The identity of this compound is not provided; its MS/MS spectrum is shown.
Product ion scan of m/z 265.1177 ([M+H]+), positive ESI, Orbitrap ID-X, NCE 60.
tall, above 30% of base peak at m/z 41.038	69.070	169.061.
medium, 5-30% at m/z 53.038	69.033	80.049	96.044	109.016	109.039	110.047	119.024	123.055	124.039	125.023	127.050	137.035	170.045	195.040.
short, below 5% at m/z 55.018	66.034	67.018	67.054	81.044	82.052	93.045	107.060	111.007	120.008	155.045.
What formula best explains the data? C13H16N2O4. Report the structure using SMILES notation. COC(=O)c1cnc(NC(=O)C(C)C2CC2)c(O)c1.
